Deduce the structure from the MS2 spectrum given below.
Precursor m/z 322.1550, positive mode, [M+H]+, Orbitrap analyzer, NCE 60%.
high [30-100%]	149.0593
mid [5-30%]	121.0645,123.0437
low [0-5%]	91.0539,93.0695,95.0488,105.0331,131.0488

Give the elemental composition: C19H19N3O2
2D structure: c1ccc2c(c1)ncn2C1CN(Cc2ccc3c(c2)OCCO3)C1
